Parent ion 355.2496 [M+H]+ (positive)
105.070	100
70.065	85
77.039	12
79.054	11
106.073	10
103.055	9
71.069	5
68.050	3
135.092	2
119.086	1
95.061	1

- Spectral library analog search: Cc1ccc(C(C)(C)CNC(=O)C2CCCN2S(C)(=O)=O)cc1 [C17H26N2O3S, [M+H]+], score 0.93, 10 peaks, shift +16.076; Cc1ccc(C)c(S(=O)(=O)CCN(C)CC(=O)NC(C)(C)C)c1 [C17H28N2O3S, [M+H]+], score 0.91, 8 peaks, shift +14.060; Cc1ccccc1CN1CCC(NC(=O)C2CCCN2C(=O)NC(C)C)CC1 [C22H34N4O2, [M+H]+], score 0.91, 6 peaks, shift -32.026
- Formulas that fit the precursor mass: C21H30N4O (+1.0 ppm), C17H35FO6 (+1.6 ppm), C14H27FN10 (+5.4 ppm), C15H32F2N4O3 (-5.4 ppm), C13H31FN6O4 (+9.2 ppm); 23 CHNOPSFCl formulas within 10 ppm
- Elemental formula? C21H30N4O
- Proposed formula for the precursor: C21H31N4O+
- Do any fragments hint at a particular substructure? 77.039 = phenyl; 70.065 = pyrrolinium (proline/pyrrolidine immonium)
- Output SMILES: Cc1ccccc1C(CC(C)C)NC(=O)N1CCCC1c1cnn(C)c1
- Instrument: Bruker timsTOF Pro 2
- Energy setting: 60 eV
- Collision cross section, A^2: 185.8
